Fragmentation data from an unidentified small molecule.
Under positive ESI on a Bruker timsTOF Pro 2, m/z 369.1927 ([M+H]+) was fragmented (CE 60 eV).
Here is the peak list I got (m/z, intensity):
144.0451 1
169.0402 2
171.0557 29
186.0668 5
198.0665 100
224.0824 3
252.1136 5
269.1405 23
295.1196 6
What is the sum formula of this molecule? C20H24N4O3. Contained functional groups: aniline nitrogen, carbamate, benzene ring, piperidine, furan, pyrimidine. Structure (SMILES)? CC(C)(C)OC(=O)NC1CCN(c2ncnc3c2oc2ccccc23)CC1.
